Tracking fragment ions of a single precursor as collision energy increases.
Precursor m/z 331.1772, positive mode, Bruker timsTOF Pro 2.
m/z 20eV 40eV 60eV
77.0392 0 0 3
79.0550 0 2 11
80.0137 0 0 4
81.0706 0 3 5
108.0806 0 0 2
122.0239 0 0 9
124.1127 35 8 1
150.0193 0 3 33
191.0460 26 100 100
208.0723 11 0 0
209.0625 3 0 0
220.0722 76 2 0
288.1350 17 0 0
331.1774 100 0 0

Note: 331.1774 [C17H23N4O3+] is the top peak at low CE, replaced by 191.0460 [C9H7N2O3+] once the energy is high.
{"adduct": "[M+H]+", "formula": "C17H22N4O3", "smiles": "Cc1oc2ncn(C)c(=O)c2c1C(=O)N1CCC12CCN(C)CC2"}
